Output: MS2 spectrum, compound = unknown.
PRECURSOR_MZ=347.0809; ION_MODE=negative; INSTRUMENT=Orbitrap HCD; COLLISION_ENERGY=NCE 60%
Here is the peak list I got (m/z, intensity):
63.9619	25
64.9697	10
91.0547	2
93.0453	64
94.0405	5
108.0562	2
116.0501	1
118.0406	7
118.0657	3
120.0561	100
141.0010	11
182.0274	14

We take [M-H]-, so the intact neutral weighs 347.0809 + 1.0073 = 348.0882 Da.
5 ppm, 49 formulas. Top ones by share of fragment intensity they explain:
C10H17ClN8O2S -0.6 ppm, 100%
C10H16F4N4O3S +0.7 ppm, 97%
C15H16N4O4S -3.0 ppm, 100%
Tie-break: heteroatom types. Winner C15H16N4O4S (-3.0 ppm, RDBE 10); runner-up C10H17ClN8O2S needs more element kinds.
What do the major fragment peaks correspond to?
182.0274 C8H8NO2S-, loss of C7H7N3O2
141.0010 C6H5O2S-, loss of C9H10N4O2
120.0561 C6H6N3-, loss of C9H9NO4S
93.0453 C5H5N2-, loss of C10H10N2O4S
63.9619 O2S-, loss of C15H15N4O2
Each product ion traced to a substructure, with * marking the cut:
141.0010 *c1ccccc1S(*)(=O)=O
So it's O=C(O)c1ccccc1S(=O)(=O)N1CCN(c2cnccn2)CC1, which fits C15H16N4O4S.
